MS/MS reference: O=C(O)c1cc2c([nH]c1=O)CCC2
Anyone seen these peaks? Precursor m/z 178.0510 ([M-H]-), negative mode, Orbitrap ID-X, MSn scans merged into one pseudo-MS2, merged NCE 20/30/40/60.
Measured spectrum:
mz: 104.050,131.037,132.045,134.061,178.051
Intensity: 4,5,46,100,22
